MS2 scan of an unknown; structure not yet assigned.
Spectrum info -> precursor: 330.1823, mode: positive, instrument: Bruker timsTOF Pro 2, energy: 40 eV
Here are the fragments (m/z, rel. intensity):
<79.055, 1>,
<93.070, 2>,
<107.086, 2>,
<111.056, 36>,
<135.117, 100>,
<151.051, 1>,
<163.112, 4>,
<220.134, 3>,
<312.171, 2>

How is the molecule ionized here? [M+H]+. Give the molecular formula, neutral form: C18H23N3O3. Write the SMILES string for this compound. O=C(CNC(=O)C12CC3CC(CC(C3)C1)C2)Nc1ncccc1O.
